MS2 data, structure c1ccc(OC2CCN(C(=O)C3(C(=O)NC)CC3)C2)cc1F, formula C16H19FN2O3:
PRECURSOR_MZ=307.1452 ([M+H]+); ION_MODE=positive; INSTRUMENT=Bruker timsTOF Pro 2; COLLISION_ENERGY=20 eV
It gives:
               No.           Peak m/z Relative intensity              label
                 1             97.028                 18            C5H5O2+
                 2            114.055                  9           C5H8NO2+
                 3            126.055                 64           C6H8NO2+
                 4            163.056                 31           C10H8FO+
                 5            164.069                 18          C9H10NO2+
                 6            174.113                  4
                 7            182.098                 20         C10H13FNO+
                 8            208.077                 14        C11H11FNO2+
                 9            258.094                  3        C15H13FNO2+
                10            276.103                100        C15H15FNO3+
                11            289.135                  9       C16H18FN2O2+
                12            307.146                 57       C16H20FN2O3+
Collision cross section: 170.5
